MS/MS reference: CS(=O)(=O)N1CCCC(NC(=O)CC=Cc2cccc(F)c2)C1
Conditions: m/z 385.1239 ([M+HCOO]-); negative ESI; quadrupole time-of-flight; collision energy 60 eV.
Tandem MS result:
Product m/z | Relative intensity | annotation
---: | ---: | ---:
109.0453 | 5 | 
115.0550 | 9 | C9H7-
133.0455 | 32 | C9H6F-
135.0612 | 100 | C9H8F-
160.0569 | 4 | C10H7FN-
